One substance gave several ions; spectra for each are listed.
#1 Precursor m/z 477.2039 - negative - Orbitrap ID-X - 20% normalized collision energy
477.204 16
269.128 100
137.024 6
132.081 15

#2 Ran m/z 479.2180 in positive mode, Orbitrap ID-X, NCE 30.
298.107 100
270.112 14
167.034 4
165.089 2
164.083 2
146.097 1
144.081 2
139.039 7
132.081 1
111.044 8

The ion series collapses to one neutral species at 478.2112 from 477.2039 as [M-H]-, 478.2107 from 479.2180 as [M+H]+.
1. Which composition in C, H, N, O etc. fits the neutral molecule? C27H30N2O6
2. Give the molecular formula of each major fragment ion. from the [M-H]- precursor, 269.128 C16H17N2O2-; 137.024 C7H5O3-; 132.081 C9H10N-
3. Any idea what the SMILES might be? c1cccc2c1CC(C)N2Cc1cc(=O)c(OCC(=O)NCCc2ccc(OC)c(OC)c2)co1
